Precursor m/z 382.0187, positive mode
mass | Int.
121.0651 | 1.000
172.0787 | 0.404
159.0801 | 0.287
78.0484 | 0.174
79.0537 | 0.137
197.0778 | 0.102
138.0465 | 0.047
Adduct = [M+H]+
Formula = C13H16ClNO6S2
Fragments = 79.0537 C6H7+
Rdbe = 6
Smiles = O=C(O)c1ccc(S(=O)(=O)NCC2CCCS(=O)(=O)C2)c(Cl)c1
Name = 3-chloro-4-{[(1,1-dioxo-1lambda6-thian-3-yl)methyl]sulfamoyl}benzoic acid
Instrument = Bruker timsTOF Pro 2
Collision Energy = 40 eV
Ccs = 193.1
